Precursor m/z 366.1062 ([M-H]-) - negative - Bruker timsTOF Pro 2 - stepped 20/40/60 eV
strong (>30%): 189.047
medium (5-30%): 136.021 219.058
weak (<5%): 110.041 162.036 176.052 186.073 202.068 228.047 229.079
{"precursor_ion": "C20H14F2N3O2-", "formula": "C20H15F2N3O2", "smiles": "O=C(NC1CC1c1cccc(F)c1)c1ccc(=O)n(-c2ccc(F)cc2)n1"}
